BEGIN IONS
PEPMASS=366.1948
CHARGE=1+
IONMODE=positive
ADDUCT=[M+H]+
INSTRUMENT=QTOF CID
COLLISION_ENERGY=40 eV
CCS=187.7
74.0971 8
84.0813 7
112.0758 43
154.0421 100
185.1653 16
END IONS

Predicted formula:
C19H28ClN3O2
So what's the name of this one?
1-{2-[(4-chloro-2-methylphenyl)amino]acetyl}-N-methyl-N-(propan-2-yl)piperidine-4-carboxamide
Putative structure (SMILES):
C(=O)(CNc1ccc(Cl)cc1C)N1CCC(C(=O)N(C)C(C)C)CC1
